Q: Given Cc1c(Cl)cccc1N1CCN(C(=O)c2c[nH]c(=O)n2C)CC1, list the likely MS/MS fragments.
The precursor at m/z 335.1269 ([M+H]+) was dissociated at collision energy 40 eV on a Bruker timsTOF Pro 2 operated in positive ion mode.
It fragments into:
Large (> 30 %): 125.035 [C5H5N2O2+],168.058 [C9H11ClN+],211.100 [C11H16ClN2+]
Medium (5–30 %): 97.040 [C4H5N2O+],133.089 [C9H11N+],209.084 [C11H14ClN2+]
CCS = 181.4
